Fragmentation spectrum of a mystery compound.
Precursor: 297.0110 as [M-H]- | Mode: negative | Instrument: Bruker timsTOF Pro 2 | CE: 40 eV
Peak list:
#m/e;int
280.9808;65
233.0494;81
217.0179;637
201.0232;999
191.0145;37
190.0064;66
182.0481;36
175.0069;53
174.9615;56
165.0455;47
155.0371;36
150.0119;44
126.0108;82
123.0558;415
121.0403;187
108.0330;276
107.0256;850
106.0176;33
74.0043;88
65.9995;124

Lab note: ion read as [M-H]-, so M = 297.0110 + 1.0073 = 298.0183 Da.
Accurate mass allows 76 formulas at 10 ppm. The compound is C12H11ClN2O3S (+1.3 ppm, 8 rings plus double bonds).
Fragment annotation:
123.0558 C6H7N2O-, loss of C6H3ClO2S
121.0403 C6H5N2O-, loss of C6H5ClO2S
108.0330 C5H4N2O-, loss of C7H6ClO2S
107.0256 C5H3N2O-, loss of C7H7ClO2S
74.0043 C5N-, loss of C7H10ClNO3S
Q: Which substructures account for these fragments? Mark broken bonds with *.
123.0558 *Nc1cc(OC)ccn1
121.0403 *Nc1cc(OC)ccn1
108.0330 *Nc1cc(O*)ccn1
107.0256 *Nc1cc(O*)ccn1
Match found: C12H11ClN2O3S / COc1ccnc(NS(=O)(=O)c2ccc(Cl)cc2)c1
